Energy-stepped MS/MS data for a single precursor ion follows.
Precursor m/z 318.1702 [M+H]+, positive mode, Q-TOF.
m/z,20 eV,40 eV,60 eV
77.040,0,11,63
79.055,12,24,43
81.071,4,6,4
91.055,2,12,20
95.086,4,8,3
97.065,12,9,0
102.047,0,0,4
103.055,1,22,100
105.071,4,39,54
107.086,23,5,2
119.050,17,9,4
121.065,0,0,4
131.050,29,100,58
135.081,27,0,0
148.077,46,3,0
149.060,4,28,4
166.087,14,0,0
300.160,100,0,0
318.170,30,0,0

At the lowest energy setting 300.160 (C18H22NO3+) is the base peak; at the highest, 103.055 (C8H7+) is.
1. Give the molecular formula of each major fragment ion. 300.160 C18H22NO3+, 166.087 C9H12NO2+, 149.060 C9H9O2+, 148.077 C9H10NO+, 135.081 C9H11O+, 131.050 C9H7O+, 119.050 C8H7O+, 107.086 C8H11+
2. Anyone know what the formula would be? C18H23NO4
3. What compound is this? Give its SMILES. O=C(O)c1ccc(CCNC(=O)C2CC2C2CCOCC2)cc1
